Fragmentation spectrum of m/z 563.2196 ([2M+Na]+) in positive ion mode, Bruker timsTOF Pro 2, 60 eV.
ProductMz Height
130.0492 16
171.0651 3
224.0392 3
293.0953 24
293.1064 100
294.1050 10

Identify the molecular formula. C11H18N4O2S. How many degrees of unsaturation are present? 5.
